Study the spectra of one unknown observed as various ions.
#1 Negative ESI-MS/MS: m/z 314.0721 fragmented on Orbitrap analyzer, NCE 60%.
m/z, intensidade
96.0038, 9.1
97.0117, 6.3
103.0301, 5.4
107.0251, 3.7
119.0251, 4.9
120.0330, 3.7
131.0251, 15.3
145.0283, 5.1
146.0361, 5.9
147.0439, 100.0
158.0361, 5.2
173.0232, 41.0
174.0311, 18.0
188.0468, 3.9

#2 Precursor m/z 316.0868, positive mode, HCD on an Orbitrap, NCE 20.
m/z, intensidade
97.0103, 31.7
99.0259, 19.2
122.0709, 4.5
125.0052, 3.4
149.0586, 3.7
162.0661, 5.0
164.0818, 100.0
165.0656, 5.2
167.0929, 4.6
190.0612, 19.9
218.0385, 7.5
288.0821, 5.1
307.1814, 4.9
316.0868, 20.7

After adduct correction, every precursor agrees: 315.0794 from 314.0721 as [M-H]-, 315.0795 from 316.0868 as [M+H]+.
Q: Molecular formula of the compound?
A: C14H13N5O2S
Q: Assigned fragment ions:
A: from the [M+H]+ precursor, 125.0052 C6H5OS+, 99.0259 C5H7S+, 97.0103 C5H5S+
Q: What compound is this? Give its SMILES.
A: COc1cc(NC(=O)Cc2cccs2)cc(-n2cnnn2)c1
